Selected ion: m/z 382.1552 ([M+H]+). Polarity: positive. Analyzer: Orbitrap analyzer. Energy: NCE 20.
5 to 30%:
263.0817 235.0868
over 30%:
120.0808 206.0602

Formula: C24H19N3O2
Smiles: N#Cc1ccccc1-c1ccccc1C(=O)NCC(=O)N1CCc2ccccc21
